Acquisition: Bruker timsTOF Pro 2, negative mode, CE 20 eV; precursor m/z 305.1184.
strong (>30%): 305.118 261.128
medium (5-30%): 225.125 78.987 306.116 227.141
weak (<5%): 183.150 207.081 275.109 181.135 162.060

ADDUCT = [M-H]-
FORMULA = C12H22N2O5S
RDBE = 3
SMILES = CCC(C)C(NS(C)(=O)=O)C(=O)N1CCC(C(=O)O)C1
